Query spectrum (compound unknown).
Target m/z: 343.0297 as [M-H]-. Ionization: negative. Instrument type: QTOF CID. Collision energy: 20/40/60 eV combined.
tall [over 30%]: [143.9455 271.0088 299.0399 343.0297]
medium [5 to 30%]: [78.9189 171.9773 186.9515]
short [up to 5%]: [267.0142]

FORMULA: C13H17BrN2O4
SMILES: CCn1cc(Br)cc1C(=O)N1CCC(OC)(C(=O)O)C1
